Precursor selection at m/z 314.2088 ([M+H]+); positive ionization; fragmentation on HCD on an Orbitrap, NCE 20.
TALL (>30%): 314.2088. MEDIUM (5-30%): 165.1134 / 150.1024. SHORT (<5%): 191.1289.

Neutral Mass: 313.2015
Formula: C16H23N7
Rdbe: 9
Groups: piperazine; pyrimidine
Smiles: CCc1cc(N2CCN(c3ccc(N(C)C)nn3)CC2)ncn1
